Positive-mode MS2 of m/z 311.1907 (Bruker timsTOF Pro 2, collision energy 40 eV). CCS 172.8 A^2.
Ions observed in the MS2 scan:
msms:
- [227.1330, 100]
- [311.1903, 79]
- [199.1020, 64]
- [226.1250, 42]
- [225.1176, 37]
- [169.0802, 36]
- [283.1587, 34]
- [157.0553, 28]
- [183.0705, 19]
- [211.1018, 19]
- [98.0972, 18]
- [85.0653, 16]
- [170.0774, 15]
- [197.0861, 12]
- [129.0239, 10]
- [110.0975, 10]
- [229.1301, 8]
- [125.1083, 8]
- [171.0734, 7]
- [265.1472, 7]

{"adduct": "[M+H]+", "formula": "C15H26N4OS", "smiles": "CCSc1nnc(N2CCC(C)CC2)n1CC1CCCO1", "name": "1-[5-(ethylsulfanyl)-4-[(oxolan-2-yl)methyl]-4H-1,2,4-triazol-3-yl]-4-methylpiperidine"}
